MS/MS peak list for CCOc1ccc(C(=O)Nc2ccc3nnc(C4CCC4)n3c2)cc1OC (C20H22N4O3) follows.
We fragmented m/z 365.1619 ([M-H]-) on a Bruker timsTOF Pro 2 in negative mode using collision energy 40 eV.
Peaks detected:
+++ > 30 %: 293.0686,307.0842,321.0999,337.1321 | ++ 5–30 %: 105.0226,107.0145,236.0834,249.0780,264.0784,279.0887,308.0904,320.0928,335.1161 | + ≤ 5 %: 79.0194,172.0877,185.0482,238.0620,265.0716,277.0714,365.1626
